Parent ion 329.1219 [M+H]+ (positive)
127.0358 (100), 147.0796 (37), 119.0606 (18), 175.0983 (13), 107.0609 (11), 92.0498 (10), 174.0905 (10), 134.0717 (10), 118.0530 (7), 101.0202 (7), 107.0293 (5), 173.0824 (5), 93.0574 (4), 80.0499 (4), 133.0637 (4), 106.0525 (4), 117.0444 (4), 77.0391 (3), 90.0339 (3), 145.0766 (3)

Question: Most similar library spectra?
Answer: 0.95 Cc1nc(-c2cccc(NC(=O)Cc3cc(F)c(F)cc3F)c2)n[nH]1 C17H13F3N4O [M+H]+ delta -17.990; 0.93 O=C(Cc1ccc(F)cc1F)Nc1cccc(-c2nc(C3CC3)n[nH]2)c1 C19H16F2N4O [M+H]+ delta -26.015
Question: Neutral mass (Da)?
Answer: 328.1136
Question: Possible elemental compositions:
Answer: C14H23F3OS2 (+1.2 ppm), C15H19F2N2O2P (-1.8 ppm), C12H20N6OS2 (+1.9 ppm), C17H14F2N4O (+3.2 ppm); 59 CHNOPSFCl formulas within 10 ppm
Question: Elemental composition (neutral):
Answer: C17H14F2N4O
Question: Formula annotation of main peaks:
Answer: 175.0983 C9H11N4+, 127.0358 C7H5F2+, 92.0498 C6H6N+
Question: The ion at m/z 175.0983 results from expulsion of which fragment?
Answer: C8H4F2O
Question: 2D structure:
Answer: Cc1nc(-c2cccc(NC(=O)Cc3cc(F)ccc3F)c2)n[nH]1
Question: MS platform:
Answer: Bruker timsTOF Pro 2
Question: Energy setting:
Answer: 60 eV
Question: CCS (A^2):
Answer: 184.1
